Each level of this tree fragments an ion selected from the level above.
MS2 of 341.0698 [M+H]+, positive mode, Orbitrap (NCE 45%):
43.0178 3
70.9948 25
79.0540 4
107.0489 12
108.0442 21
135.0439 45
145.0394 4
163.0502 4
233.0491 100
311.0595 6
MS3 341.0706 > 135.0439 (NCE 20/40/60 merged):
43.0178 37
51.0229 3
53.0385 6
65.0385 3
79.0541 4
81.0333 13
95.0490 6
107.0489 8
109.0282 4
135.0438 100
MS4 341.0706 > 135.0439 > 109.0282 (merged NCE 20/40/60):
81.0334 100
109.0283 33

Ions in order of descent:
C16H13N4O3S+ -(C8H6N4OS)-> C8H7O2+ -(C2H2)-> C6H5O2+
formula: C16H12N4O3S
smiles: Cc1occc1-c1nnc2sc(C3COc4ccccc4O3)nn12
